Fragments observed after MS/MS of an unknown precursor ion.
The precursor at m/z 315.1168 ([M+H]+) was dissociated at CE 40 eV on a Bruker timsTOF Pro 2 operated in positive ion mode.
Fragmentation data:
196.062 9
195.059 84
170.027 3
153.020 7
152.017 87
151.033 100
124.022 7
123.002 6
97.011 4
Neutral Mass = 314.1089
Fragments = 195.059 C9H11N2OS+, 152.017 C7H6NOS+, 151.033 C7H7N2S+, 124.022 C6H6NS+, 123.002 C5H3N2S+
Formula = C17H18N2O2S
Rdbe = 10
Smiles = Cc1ccc2c(c1)CN(C(=O)c1csc(C3CC3)n1)CCO2
